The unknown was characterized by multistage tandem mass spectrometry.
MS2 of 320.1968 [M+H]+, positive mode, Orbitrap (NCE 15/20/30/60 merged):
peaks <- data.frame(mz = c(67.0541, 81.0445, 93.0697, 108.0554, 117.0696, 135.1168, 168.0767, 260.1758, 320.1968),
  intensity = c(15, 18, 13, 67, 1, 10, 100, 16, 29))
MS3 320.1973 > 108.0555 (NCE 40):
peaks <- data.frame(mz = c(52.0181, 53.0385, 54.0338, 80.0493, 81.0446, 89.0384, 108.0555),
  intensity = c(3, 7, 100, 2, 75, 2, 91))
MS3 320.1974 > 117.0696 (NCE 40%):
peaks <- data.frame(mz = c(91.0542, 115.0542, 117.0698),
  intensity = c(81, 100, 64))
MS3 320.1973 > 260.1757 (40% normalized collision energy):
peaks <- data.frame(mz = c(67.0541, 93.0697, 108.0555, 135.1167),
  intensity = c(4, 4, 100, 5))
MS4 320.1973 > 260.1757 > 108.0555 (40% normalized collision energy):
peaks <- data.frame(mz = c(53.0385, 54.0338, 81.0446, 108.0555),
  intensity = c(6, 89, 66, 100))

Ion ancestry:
C17H26N3O3+ -(C12H20O3)-> C5H6N3+
C17H26N3O3+ -(C2H4O2)-> C15H22N3O+ -(C10H16O)-> C5H6N3+
Question: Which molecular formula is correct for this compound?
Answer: C17H25N3O3
Question: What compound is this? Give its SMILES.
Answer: [nH]1ncc2c1CN(C(=O)CCC1CCCCCC1)C2C(=O)OC
